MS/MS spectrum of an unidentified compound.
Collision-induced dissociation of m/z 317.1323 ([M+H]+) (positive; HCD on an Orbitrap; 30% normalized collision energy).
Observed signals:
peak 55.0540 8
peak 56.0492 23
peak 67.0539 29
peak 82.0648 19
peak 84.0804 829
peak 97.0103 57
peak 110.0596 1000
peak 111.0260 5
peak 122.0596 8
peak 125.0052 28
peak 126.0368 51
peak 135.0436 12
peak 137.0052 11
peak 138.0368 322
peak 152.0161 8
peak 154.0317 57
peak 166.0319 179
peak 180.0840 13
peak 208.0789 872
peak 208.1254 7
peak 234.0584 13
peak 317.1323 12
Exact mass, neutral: 316.1245. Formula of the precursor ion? C17H21N2O2S+. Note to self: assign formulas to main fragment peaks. 208.0789 C11H14NOS+, 166.0319 C8H8NOS+, 138.0368 C7H8NS+, 110.0596 C6H8NO+, 84.0804 C5H10N+. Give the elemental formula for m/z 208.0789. C11H14NOS+. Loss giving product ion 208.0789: C6H7NO. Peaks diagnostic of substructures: 84.0804 = tetrahydropyridinium (piperidine type). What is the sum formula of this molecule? C17H20N2O2S. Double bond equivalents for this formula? 9. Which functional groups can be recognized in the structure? amide, pyridine, piperidine, thiophene. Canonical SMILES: c1(C)cccc(OC2CCN(C(=O)Cc3cccs3)CC2)n1.
